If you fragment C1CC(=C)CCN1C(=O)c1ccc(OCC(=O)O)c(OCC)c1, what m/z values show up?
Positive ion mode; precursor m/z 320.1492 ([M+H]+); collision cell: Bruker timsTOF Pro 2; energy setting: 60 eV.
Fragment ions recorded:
65.039[0.10] [C5H5+]
67.054[0.07] [C5H7+]
77.039[0.10] [C6H5+]
79.054[0.11] [C6H7+]
81.034[0.23] [C5H5O+]
92.026[0.07] [C6H4O+]
93.034[0.11] [C6H5O+]
108.021[0.10]
109.029[0.43]
120.021[0.09] [C7H4O2+]
121.029[0.27] [C7H5O2+]
136.016[0.14] [C7H4O3+]
137.024[1.00] [C7H5O3+]
149.024[0.39] [C8H5O3+]
165.054[0.11] [C9H9O3+]
195.030[0.08] [C9H7O5+]
